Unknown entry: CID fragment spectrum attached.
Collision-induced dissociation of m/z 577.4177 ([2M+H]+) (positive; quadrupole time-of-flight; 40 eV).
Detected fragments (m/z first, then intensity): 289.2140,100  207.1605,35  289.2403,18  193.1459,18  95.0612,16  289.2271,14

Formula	C15H24N6
Groups	tertiary amine; piperidine; imidazole
Name	1-[(1-methyl-1H-imidazol-5-yl)methyl]-2-[5-(propan-2-yl)-1H-1,2,4-triazol-3-yl]piperidine
Smiles	CC(C)c1nc(C2CCCCN2Cc2cncn2C)n[nH]1
